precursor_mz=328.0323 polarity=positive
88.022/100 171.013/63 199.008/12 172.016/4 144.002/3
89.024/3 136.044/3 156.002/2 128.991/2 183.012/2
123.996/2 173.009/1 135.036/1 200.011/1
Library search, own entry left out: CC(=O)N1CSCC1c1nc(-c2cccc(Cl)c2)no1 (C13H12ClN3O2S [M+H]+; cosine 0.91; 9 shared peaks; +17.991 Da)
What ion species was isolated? [M+H]+
Top-ranked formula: C13H11ClFN3O2S
What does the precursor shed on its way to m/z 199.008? C5H7NOS
In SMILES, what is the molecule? CC(=O)N1CSCC1c1nc(-c2cccc(Cl)c2F)no1
MS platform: Bruker timsTOF Pro 2
Energy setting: 40 eV
Collision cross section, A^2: 167.5
